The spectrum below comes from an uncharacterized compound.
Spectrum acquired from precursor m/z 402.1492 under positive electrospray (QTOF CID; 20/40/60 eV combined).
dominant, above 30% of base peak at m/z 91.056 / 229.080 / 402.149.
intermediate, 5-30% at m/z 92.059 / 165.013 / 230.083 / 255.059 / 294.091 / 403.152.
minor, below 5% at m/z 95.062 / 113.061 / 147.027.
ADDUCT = [M+H]+
FRAGMENTS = 229.080 C13H13N2S+, 165.013 C7H5N2OS+, 91.056 C7H7+
FORMULA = C20H23N3O4S
RDBE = 11
SMILES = COCC(C)(CC(=O)O)NC(=O)c1cc2c(C)nn(Cc3ccccc3)c2s1
NAME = 3-({1-benzyl-3-methyl-1H-thieno[2,3-c]pyrazol-5-yl}formamido)-4-methoxy-3-methylbutanoic acid
